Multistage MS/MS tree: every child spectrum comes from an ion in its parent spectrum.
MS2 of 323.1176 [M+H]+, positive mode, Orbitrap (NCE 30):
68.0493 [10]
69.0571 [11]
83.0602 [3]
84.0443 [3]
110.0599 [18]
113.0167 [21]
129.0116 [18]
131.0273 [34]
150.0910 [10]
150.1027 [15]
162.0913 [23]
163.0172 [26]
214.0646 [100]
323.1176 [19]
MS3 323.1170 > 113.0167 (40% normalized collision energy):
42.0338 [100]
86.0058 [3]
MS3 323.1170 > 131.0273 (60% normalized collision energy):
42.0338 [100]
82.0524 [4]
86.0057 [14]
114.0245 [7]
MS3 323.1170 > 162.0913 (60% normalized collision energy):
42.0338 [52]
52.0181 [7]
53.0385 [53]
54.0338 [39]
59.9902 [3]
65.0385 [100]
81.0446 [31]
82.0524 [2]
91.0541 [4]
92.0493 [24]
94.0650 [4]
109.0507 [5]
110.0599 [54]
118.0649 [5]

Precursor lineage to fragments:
C14H19N4O3S+ -(C4H7N3O2S)-> C10H12NO+
{"formula": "C14H18N4O3S", "smiles": "Cc1ccc(OC2CCN(S(=O)(=O)c3cn(C)cn3)C2)nc1"}
